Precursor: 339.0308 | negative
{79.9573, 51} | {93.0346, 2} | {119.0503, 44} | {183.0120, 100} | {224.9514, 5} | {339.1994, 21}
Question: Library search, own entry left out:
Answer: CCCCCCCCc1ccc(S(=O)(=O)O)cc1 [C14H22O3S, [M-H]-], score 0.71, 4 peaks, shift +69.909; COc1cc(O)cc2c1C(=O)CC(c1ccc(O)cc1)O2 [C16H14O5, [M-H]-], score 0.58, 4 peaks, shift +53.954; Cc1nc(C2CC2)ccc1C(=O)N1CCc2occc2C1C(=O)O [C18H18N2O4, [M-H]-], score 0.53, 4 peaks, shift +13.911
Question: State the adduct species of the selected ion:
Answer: [M-H]-
Question: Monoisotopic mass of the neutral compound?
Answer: 340.0381
Question: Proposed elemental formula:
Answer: C15H14Cl2N2O3
Question: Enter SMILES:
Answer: NC(=O)C1CCCN1C(=O)Cc1coc2c(Cl)c(Cl)ccc12
Question: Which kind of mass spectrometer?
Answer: Orbitrap ID-X, MSn scans merged into one pseudo-MS2
Question: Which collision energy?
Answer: merged NCE 20/40/60
